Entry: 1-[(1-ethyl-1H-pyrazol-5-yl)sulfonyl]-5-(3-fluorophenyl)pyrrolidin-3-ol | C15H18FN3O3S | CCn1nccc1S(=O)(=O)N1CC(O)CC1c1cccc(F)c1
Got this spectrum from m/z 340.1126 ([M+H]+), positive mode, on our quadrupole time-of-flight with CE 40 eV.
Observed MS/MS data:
114.9966  1000 (C3H3N2OS+) | 163.0798  596 | 130.9916  312 | 162.0722  272 (C10H9FN+) | 147.0609  263 (C10H8F+) | 146.0531  169 (C10H7F+) | 159.0231  88 | 218.0605  67 | 127.0550  54 | 135.0611  50 (C9H8F+) | 97.0763  40 (C5H9N2+) | 133.0070  40 (C3H5N2O2S+)
CCS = 169.9
